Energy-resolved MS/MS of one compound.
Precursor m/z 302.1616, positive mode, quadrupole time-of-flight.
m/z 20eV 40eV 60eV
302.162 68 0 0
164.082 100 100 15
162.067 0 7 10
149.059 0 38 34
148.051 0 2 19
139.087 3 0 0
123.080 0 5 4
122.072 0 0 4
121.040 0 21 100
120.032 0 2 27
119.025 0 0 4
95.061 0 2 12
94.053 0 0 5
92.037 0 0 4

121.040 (C6H5N2O+) becomes the base peak at high energy, while 164.082 (C8H10N3O+) holds that role at low energy.
{"adduct": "[M+H]+", "fragments": "164.082 C8H10N3O+, 148.051 C7H6N3O+, 121.040 C6H5N2O+, 95.061 C5H7N2+", "formula": "C15H19N5O2", "smiles": "c1cnc(OC)c(CNC(=O)Nc2ccc(N(C)C)nc2)c1"}
